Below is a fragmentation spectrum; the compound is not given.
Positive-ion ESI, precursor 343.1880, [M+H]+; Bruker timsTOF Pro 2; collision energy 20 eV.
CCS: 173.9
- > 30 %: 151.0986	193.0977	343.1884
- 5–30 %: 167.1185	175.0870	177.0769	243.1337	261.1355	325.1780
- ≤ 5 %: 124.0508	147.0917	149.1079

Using [M+H]+, the arithmetic 343.1880 - 1.0073 gives 342.1807 Da for M.
Mass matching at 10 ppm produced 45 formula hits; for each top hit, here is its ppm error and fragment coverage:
C17H22N6O2 +0.9 ppm, 96%
C14H23FN6O3 -2.5 ppm, 95%
C15H27N4O3P -4.0 ppm, 83%
C16H27ClN4O2 -4.5 ppm, 74%
C14H26N6O2S -9.0 ppm, 83%
Taking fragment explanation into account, C17H22N6O2 ranks highest (+0.9 ppm; RDBE 10).
Explained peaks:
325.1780 C17H21N6O+, loss of water (H2O)
193.0977 C10H13N2O2+, loss of C7H10N4
177.0769 C8H9N4O+, loss of C9H14N2O
167.1185 C9H15N2O+, loss of C8H8N4O
151.0986 C7H11N4+, loss of C10H12N2O2
With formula C17H22N6O2, the structure that explains the spectrum is C(#N)CCn1nc(NC(=O)C2CCCOC2c2ccnn2C)cc1C.
